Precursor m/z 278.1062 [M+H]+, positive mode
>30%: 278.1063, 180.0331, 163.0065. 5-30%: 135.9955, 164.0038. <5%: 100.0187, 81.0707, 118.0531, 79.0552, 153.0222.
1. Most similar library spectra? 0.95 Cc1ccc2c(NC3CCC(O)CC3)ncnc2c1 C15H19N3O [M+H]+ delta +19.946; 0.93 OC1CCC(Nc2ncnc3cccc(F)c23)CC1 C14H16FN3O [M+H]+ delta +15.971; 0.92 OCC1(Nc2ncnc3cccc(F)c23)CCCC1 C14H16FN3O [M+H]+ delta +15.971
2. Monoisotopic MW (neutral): 277.0982
3. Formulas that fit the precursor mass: C11H17ClFN3O2 (-1.5 ppm), C14H16ClN3O (+2.6 ppm), C9H16FN5O2S (-7.0 ppm), C9H16ClF4N3 (+7.3 ppm), C17H12FN3 (-9.4 ppm); 28 CHNOPSFCl formulas within 10 ppm
4. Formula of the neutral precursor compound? C14H16ClN3O
5. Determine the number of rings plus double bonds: 8
6. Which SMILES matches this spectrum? OC1CCC(Nc2ncnc3cc(Cl)ccc23)CC1
7. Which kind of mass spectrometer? Bruker timsTOF Pro 2
8. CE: stepped 20/40/60 eV
9. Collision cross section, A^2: 166.1
